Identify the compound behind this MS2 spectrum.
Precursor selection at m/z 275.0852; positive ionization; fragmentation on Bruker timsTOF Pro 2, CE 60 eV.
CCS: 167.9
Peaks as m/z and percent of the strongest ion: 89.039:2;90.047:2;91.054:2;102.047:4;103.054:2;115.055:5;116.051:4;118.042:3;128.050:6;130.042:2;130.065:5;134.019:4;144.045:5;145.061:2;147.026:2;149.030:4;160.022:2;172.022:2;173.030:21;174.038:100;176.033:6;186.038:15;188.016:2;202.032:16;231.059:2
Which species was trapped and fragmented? [M+H]+
Give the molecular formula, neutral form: C14H14N2O2S
Molecular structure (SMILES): CNC(=O)c1cnc(C=Cc2cccc(OC)c2)s1
What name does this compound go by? 2-[2-(3-methoxyphenyl)ethenyl]-N-methyl-1,3-thiazole-5-carboxamide
